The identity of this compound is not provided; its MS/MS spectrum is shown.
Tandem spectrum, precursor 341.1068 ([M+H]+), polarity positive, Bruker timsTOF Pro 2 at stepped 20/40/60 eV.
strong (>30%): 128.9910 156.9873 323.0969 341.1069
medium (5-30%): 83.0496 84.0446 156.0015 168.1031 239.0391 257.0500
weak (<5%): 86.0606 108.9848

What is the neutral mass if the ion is [M+H]+? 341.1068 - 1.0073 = 340.0995 Da.
Elemental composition C16H18ClFN2O3 (+1.5 ppm, RDBE 8), picked from 88 formulas within 10 ppm.
Going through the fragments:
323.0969 C16H17ClFN2O2+, loss of water (H2O)
257.0500 C11H11ClFN2O2+, loss of C5H8O
239.0391 C11H9ClFN2O+, loss of C5H10O2
156.9873 C7H3ClFO+, loss of C9H16N2O2
156.0015 C7H4ClFN+, loss of C9H15NO3
128.9910 C6H3ClF+, loss of C10H16N2O3
86.0606 C4H8NO+, loss of C12H11ClFNO2
84.0446 C4H6NO+, loss of C12H13ClFNO2
83.0496 C5H7O+, loss of C11H12ClFN2O2
Fragment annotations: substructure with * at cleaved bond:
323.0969 *CCC(CC*)N1CCC(NC(=O)c2cc(F)cc(Cl)c2)C1=O
257.0500 *N1CCC(NC(=O)c2cc(F)cc(Cl)c2)C1=O
156.9873 *C(=O)c1cc(F)cc(Cl)c1
128.9910 *c1cc(F)cc(Cl)c1
This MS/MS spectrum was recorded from O=C(NC1CCN(C2CCOCC2)C1=O)c1cc(F)cc(Cl)c1, which has the formula C16H18ClFN2O3.
Because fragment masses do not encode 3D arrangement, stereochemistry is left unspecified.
